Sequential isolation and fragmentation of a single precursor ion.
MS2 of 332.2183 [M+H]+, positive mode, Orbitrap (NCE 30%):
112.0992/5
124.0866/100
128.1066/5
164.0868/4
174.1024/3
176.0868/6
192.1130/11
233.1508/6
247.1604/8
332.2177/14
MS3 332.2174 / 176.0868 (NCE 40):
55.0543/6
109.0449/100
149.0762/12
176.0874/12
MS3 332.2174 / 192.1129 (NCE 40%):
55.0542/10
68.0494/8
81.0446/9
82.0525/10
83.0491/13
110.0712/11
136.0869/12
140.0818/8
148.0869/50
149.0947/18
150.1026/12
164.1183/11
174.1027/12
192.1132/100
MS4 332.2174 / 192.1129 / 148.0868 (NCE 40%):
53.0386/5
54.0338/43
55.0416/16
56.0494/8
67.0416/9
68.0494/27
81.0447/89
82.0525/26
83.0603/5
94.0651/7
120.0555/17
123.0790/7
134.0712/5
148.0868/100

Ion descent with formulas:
C16H26N7O+, minus C6H12N4 gives C10H14N3O+, minus C2H4O gives C8H10N3+
1. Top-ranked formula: C16H25N7O
2. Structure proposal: CCn1nc(C)c(CNCC2CCC(c3nc(C4CC4)n[nH]3)O2)n1
